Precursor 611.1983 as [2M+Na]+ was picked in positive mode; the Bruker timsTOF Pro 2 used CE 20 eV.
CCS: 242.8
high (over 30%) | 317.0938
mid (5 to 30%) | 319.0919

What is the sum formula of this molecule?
C14H18N2O3S
